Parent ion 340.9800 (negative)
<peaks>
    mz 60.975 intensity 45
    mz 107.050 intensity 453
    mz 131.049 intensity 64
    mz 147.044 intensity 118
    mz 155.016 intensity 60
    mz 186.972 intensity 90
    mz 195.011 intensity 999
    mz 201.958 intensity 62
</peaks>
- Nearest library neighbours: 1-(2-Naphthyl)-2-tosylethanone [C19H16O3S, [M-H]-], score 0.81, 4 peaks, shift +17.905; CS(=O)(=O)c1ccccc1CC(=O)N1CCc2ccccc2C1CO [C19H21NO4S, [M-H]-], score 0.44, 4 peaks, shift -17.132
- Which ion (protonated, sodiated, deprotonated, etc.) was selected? [M-H]-
- From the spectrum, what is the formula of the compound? C15H12Cl2O3S
- Suggested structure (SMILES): c1cc(C)ccc1S(=O)(=O)CC(=O)c1ccc(Cl)c(Cl)c1
- Instrument: Orbitrap ID-X
- Energy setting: NCE 60
